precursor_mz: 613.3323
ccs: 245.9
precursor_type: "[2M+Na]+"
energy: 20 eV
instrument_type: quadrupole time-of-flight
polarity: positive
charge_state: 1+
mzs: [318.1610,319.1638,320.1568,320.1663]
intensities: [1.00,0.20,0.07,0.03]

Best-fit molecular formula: C15H25N3OS
Interpreted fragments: 318.1610 C15H25N3NaOS+
IHD? 5
